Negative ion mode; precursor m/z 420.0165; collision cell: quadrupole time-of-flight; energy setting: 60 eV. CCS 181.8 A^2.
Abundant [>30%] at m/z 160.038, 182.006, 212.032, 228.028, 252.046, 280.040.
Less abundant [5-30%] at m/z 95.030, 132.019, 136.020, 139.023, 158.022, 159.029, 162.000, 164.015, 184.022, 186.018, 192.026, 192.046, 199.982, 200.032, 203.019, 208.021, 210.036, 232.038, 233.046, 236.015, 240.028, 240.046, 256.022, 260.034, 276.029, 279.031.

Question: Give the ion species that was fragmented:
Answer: [M-H]-
Question: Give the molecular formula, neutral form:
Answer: C16H11F4NO6S
Question: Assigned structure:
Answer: c1cc(F)cc(S(=O)(=O)Nc2ccc(C(=O)O)c(C(F)(F)F)c2)c1C(=O)OC
